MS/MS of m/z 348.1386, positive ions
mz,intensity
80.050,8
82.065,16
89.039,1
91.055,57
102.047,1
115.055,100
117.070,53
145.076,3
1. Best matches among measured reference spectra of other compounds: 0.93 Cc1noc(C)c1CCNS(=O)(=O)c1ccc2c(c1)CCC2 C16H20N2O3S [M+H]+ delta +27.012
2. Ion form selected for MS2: [M+H]+
3. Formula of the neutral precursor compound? C17H21N3O3S
4. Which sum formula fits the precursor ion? C17H22N3O3S+
5. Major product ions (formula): 117.070 C9H9+, 115.055 C9H7+, 91.055 C7H7+, 82.065 C5H8N+, 80.050 C5H6N+
6. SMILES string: Cc1noc(C2CCN(S(=O)(=O)c3ccc4c(c3)CCC4)CC2)n1
7. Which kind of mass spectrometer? Bruker timsTOF Pro 2
8. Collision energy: 60 eV
9. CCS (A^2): 180.2
